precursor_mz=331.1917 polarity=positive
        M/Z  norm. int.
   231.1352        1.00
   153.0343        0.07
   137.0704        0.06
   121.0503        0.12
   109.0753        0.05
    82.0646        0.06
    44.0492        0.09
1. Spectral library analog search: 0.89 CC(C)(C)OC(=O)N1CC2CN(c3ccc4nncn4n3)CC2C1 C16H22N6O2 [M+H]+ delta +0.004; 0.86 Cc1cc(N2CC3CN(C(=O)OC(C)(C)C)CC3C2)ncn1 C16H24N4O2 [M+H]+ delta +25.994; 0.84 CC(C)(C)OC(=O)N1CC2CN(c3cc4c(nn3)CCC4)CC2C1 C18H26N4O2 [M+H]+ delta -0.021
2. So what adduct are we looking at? [M+H]+
3. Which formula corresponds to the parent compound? C21H22N4
4. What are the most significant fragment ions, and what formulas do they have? 82.0646 C5H8N+, 44.0492 C2H6N+
5. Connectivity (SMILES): Cc1nc2ccccc2nc1N1CC2CN(c3ccccc3)CC2C1
6. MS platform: Orbitrap ID-X
7. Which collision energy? NCE 60
